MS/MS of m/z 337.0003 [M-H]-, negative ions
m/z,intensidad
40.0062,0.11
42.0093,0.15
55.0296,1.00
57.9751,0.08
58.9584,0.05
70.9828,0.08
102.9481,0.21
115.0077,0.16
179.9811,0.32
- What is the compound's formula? C11H10N6OS3
- Precursor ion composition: C11H9N6OS3-
- Which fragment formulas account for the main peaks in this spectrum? 115.0077 C2H3N4S-; 57.9751 CNS-
- Unsaturation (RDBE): 10
- Report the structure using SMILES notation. Cn1nnnc1SCC(=O)Nc1nc(-c2cccs2)cs1
- Instrument: Orbitrap ID-X
- Collision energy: 60% (normalized)
